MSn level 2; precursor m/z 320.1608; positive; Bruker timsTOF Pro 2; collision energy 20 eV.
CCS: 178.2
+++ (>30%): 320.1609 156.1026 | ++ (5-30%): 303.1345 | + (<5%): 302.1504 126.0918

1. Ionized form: [M+H]+
2. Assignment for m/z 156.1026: C8H14NO2+
3. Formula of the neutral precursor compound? C16H21N3O4
4. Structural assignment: NC(=O)c1ccccc1NC(=O)CN1CCOC2COCCC21
